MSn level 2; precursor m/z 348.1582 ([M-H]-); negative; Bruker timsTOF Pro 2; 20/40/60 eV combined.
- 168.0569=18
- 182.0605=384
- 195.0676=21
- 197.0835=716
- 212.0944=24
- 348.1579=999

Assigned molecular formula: C18H19N7O
Exercise: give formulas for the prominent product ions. 197.0835 C11H9N4-
Product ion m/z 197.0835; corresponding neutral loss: C7H9N3O
Rings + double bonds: 13
Structure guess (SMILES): Cn1cncc1CCC(=O)Nc1n[nH]c2c1c(-c1ccccc1)nn2C
